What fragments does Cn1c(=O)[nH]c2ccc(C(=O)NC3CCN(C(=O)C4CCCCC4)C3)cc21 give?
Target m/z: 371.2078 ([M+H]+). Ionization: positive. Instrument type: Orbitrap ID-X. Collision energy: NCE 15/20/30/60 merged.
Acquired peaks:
175.0502 (100), 371.2075 (58), 261.1347 (39), 165.0656 (38), 83.0852 (26), 55.0540 (25), 147.0549 (14), 119.0600 (6), 70.0649 (4)
